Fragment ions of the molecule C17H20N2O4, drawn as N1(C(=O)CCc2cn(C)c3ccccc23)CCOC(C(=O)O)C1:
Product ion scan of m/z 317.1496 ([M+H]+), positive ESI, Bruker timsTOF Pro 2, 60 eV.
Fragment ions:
**Large [> 30 %]** 144.0812
**Medium [5–30 %]** 77.0387, 103.0547, 115.0548, 128.0498, 143.0729
**Small [≤ 5 %]** 86.0605, 91.0547, 117.0699, 127.0550
CCS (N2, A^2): 163.8
